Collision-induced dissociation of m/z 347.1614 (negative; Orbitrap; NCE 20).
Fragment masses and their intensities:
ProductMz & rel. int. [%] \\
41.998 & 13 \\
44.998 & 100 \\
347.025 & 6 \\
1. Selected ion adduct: [M+HCOO]-
2. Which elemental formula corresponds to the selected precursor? C18H23N2O5-
3. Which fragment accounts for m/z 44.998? CHO2-
4. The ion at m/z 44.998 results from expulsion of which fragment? C17H22N2O3
5. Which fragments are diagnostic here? 41.998 = cyanate
6. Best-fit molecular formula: C17H22N2O3
7. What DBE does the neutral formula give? 8
8. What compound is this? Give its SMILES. CC1(O)CC(NC(=O)OC(C)(C)C)(c2ccc(C#N)cc2)C1
